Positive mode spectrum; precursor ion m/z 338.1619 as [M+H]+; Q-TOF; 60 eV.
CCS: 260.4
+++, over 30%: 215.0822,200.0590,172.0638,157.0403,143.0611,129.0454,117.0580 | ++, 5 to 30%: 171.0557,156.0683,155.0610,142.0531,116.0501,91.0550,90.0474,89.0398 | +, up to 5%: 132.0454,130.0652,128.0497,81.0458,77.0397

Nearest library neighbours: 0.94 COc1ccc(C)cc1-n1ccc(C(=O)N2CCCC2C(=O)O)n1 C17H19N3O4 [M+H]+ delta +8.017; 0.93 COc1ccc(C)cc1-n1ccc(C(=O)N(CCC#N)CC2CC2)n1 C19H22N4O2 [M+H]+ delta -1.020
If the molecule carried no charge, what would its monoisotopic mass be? 337.1539
Candidate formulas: C13H22F3N5S (-0.5 ppm), C18H19N5O2 (+2.2 ppm), C15H20F5N3 (-9.2 ppm); 37 CHNOPSFCl formulas within 10 ppm
So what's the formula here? C18H19N5O2
Deduced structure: COc1ccc(C)cc1-n1ccc(C(=O)N2CC(n3cccn3)C2)n1
Can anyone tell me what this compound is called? 1-(2-methoxy-5-methylphenyl)-3-[3-(1H-pyrazol-1-yl)azetidine-1-carbonyl]-1H-pyrazole
